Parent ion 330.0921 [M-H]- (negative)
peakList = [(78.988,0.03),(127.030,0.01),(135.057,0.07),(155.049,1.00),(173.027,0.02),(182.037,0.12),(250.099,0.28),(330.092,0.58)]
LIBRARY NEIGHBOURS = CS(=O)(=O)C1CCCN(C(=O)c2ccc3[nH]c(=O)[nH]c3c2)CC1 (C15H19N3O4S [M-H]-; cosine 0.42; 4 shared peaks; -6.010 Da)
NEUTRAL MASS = 331.0991
FORMULA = C16H17N3O3S
PRECURSOR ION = C16H16N3O3S-
SMILES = CS(=O)(=O)C1(c2nc(-c3cccc4[nH]ccc34)no2)CCCC1
INSTRUMENT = Bruker timsTOF Pro 2
COLLISION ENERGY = stepped 20/40/60 eV
CCS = 184.1
